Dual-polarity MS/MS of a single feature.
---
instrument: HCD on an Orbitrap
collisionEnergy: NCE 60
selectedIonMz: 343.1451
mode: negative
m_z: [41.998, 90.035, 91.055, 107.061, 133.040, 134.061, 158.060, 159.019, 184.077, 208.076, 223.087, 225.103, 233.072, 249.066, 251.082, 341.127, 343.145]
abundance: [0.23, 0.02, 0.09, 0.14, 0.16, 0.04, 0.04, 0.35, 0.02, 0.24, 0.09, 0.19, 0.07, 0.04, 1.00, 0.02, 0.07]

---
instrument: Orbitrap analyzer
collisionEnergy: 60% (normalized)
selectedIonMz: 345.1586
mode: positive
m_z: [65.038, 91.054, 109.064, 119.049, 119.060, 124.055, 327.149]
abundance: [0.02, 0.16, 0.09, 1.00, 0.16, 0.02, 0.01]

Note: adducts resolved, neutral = 344.1524 from 343.1451 as [M-H]-; 344.1513 from 345.1586 as [M+H]+.
Q: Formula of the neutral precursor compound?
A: C22H20N2O2
Q: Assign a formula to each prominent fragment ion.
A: from the [M-H]- precursor, 251.082 C15H11N2O2-, 225.103 C14H13N2O-, 208.076 C14H10NO-, 159.019 C8H3N2O2-, 41.998 CNO-
Q: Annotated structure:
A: c1ccc(NC(=O)c2ccc(C)cc2)cc1NC(=O)c1ccc(C)cc1
